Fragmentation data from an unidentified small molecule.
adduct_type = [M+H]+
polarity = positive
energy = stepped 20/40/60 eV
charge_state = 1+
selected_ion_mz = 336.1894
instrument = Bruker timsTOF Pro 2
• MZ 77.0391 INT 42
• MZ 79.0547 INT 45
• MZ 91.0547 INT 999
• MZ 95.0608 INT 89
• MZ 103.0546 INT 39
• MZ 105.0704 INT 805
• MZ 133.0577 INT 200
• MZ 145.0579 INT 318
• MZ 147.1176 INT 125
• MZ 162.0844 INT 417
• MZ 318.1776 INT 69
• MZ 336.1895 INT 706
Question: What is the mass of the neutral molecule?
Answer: 335.1809
Question: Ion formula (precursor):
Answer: C18H24F2N3O+
Question: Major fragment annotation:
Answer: 162.0844 C6H10F2N3+, 145.0579 C6H7F2N2+, 133.0577 C5H7F2N2+, 95.0608 C5H7N2+, 91.0547 C7H7+
Question: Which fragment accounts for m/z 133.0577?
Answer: C5H7F2N2+
Question: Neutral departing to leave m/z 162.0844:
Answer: C12H14O
Question: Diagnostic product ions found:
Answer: 91.0547 = benzyl/tropylium, 77.0391 = phenyl
Question: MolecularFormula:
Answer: C18H23F2N3O
Question: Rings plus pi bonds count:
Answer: 8
Question: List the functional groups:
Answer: amide; benzene ring; imidazole
Question: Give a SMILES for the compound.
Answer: CCC(C)C(C(=O)NCCc1nccn1C(F)F)c1ccccc1
